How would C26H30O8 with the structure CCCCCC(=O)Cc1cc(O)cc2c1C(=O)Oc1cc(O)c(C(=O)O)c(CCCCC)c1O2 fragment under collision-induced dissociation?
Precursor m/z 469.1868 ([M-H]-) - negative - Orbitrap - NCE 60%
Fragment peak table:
> 30 %: [133.102 225.055 226.063 239.070 282.125 283.133 284.104 285.112]
